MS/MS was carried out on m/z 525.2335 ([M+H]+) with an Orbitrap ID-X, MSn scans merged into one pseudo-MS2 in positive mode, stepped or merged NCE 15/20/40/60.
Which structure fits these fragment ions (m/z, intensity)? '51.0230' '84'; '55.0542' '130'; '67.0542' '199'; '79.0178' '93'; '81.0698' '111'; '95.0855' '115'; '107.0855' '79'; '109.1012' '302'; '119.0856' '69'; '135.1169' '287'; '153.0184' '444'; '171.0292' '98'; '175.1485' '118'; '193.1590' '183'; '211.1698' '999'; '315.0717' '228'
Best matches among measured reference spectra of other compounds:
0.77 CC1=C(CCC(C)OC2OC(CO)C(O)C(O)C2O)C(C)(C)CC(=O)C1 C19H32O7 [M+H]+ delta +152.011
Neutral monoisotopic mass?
524.2258
Formula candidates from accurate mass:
C29H39Cl2FO3 (+0.4 ppm), C26H36O11 (+0.9 ppm), C28H33F5N2S (-4.3 ppm), C19H41FN2O9S2 (+4.7 ppm); 180 CHNOPSFCl formulas within 5 ppm
Empirical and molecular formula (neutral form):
C26H36O11
Q: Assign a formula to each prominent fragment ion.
211.1698 C13H23O2+, 153.0184 C7H5O4+, 109.1012 C8H13+
